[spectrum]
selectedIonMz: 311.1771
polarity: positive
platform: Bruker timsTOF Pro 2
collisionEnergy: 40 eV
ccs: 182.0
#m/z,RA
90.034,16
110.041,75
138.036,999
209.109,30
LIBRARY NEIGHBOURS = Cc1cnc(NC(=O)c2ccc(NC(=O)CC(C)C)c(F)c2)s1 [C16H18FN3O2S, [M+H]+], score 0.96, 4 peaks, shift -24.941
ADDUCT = [M+H]+
FORMULA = C16H23FN2O3
FRAGMENTS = 209.109 C11H14FN2O+, 138.036 C7H5FNO+, 110.041 C6H5FN+
SMILES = C(C(=O)Nc1ccc(C(=O)N(CC)CCO)cc1F)C(C)C
